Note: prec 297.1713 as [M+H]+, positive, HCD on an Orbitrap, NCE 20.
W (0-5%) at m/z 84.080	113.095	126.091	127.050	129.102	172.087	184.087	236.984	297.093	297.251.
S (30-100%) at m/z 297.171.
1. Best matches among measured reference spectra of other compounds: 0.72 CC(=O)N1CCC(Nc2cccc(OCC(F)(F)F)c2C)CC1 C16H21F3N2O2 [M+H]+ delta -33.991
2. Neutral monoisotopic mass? 296.1637
3. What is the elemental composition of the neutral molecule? C17H20N4O
4. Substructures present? amide; benzene ring; piperidine; pyrimidine
5. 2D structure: CC(=O)N1CCC(Nc2cc(-c3ccccc3)ncn2)CC1
